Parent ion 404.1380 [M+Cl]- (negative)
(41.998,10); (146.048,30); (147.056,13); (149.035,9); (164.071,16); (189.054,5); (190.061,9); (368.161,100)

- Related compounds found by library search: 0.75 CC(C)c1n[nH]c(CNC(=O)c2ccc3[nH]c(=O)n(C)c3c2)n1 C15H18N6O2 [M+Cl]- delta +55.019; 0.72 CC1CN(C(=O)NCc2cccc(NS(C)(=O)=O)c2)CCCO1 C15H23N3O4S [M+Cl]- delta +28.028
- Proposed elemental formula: C20H23N3O4
- Determine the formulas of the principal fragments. 368.161 C20H22N3O4-, 147.056 C8H7N2O-, 41.998 CNO-
- Which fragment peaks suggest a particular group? 41.998 = cyanate
- Which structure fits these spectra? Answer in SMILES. COc1cc(C)c(C(C)NC(=O)c2ccc3[nH]c(=O)n(C)c3c2)cc1OC
- Instrument: Orbitrap ID-X
- Which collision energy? stepped or merged NCE 15/20/60
